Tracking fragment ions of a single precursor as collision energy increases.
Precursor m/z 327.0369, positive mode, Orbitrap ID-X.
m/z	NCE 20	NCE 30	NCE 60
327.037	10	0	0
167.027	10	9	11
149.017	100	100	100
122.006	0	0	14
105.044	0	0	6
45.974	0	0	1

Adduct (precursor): [M+H]+
Fragment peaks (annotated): 149.017 C7H5N2S+
Which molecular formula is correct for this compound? C15H10N4OS2
Structure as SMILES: O=c1nc(SCc2cccc3nsnc23)[nH]c2ccccc12
